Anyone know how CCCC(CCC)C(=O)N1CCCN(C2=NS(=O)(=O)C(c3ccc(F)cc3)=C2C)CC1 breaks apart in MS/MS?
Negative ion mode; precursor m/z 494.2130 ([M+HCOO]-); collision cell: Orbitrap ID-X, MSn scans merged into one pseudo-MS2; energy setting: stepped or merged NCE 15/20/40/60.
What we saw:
m/z;Abundance;annotation
41.9984;22;CNO-
44.9977;100;
63.9623;15;O2S-
98.0723;27;
142.1236;89;C8H16NO-
159.0613;14;
184.0565;18;
199.1812;13;C11H23N2O-
201.0831;15;C12H10FN2-
224.1765;16;C12H22N3O-
229.1143;29;C14H14FN2-
238.0340;23;C11H9FNO2S-
258.1408;60;C15H17FN3-
265.0447;35;C12H10FN2O2S-
384.2455;33;C23H31FN3O-
448.2074;82;C23H31FN3O3S-
